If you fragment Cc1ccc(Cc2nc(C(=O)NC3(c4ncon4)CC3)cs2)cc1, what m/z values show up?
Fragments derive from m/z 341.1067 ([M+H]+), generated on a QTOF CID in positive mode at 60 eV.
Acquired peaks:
Ion m/z | RA
----- | -----
77.0389 | 78
79.0546 | 87
103.0545 | 70
105.0702 | 999
115.0545 | 22
137.0421 | 38
147.0265 | 203
148.0340 | 207
173.0296 | 37
216.0480 | 32
